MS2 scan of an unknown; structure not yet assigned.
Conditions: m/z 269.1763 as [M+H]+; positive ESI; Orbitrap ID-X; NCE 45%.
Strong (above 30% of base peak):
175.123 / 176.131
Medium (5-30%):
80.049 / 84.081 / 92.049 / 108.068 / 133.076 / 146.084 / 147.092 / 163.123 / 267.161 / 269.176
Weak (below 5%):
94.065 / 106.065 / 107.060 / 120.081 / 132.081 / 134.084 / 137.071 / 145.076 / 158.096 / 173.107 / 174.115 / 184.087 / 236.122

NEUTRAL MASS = 268.1688
PRECURSOR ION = C16H21N4+
FRAGMENTS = 176.131 C11H16N2+, 175.123 C11H15N2+, 163.123 C10H15N2+, 133.076 C8H9N2+, 84.081 C5H10N+
FORMULA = C16H20N4
RDBE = 9
NAME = N-{[2-(piperidin-1-yl)pyridin-4-yl]methyl}pyridin-2-amine
SMILES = c1ccc(NCc2ccnc(N3CCCCC3)c2)nc1
